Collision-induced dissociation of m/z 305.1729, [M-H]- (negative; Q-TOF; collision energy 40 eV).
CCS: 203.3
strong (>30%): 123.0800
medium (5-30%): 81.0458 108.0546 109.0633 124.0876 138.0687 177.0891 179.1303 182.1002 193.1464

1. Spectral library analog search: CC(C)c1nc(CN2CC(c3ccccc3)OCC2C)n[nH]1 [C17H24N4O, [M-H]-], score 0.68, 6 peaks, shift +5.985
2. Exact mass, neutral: 306.1804
3. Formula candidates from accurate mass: C14H22N6O2 (-0.8 ppm), C16H31ClOS (+5.8 ppm), C22H23F (+5.9 ppm), C16H28F2OS (-8.9 ppm); 19 CHNOPSFCl formulas within 10 ppm
4. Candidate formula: C14H22N6O2
5. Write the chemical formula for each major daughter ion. 193.1464 C10H17N4-; 179.1303 C9H15N4-; 177.0891 C7H9N6-; 138.0687 C6H8N3O-; 124.0876 C6H10N3-; 81.0458 C4H5N2-
6. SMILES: Cc1nnc(C2CN(Cc3n[nH]c(C(C)C)n3)CC(C)O2)o1
